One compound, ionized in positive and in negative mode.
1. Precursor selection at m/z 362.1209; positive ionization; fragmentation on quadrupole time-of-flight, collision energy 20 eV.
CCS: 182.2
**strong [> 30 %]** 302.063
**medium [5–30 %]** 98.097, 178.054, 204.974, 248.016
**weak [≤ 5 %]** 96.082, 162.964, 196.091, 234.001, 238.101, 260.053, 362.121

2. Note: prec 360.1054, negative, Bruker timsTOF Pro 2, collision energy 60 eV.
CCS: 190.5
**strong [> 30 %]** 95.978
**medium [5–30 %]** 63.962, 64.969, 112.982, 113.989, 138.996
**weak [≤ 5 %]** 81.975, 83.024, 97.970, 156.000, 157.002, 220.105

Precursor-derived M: 361.1136 from 362.1209 as [M+H]+, 361.1127 from 360.1054 as [M-H]-.
1. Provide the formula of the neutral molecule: C14H23N3O4S2
2. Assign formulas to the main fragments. from the [M+H]+ precursor, 302.063 C11H16N3O3S2+, 248.016 C7H10N3O3S2+, 204.974 C5H5N2O3S2+, 178.054 C6H12NO3S+, 98.097 C6H12N+
3. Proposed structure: CCCOC1CCCN(S(=O)(=O)c2cnc(NC(C)=O)s2)CC1
